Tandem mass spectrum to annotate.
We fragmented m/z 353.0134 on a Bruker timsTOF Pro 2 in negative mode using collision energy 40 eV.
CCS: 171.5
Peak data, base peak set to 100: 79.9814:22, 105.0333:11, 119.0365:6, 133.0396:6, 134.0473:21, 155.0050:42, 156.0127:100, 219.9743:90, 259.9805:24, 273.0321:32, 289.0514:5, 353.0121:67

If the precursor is [M-H]-, then M = 353.0134 + 1.0073 = 354.0207 Da.
The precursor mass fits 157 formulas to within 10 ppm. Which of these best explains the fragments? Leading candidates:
C12H16Cl2N2O4S -0.3 ppm, 100%
C11H10N6O4S2 +0.5 ppm, 100%
C11H7F5N4O2S -0.9 ppm, 100%
Tied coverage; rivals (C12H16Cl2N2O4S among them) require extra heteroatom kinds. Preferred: C11H10N6O4S2, +0.5 ppm, RDBE 10.
Interpreting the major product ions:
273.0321 C11H7N5O2S-, loss of H2NO2S
219.9743 C6H6NO4S2-, loss of C5H3N5
156.0127 C6H6NO2S-, loss of C5H3N5O2S
134.0473 C5H4N5-, loss of C6H5NO4S2
119.0365 C5H3N4-, loss of C6H6N2O4S2
79.9814 H2NO2S-, loss of C11H7N5O2S
Cleaved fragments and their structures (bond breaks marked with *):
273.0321 *c1cccc(S(=O)(=O)Nc2nc3ncccn3n2)c1
219.9743 *S(=O)(=O)c1cccc(S(N)(=O)=O)c1
156.0127 *c1cccc(S(N)(=O)=O)c1
134.0473 *Nc1nc2ncccn2n1
The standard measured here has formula C11H10N6O4S2 and structure NS(=O)(=O)c1cccc(S(=O)(=O)Nc2nc3ncccn3n2)c1.
